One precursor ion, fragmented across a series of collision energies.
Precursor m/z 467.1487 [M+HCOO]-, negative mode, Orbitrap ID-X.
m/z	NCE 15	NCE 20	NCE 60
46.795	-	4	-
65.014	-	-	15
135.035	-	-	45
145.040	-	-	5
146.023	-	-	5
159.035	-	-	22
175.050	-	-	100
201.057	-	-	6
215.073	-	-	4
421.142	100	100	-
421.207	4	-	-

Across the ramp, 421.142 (C21H18FN6O3-) is the base peak at the low end and 175.050 (C7H5N5O-) at the high end.
Fragments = 421.142 C21H18FN6O3-; 175.050 C7H5N5O-
Formula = C21H19FN6O3
Smiles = OCCNc1nc(NCc2ccc3c(c2)OCO3)nc2c1cnn2-c1ccc(F)cc1
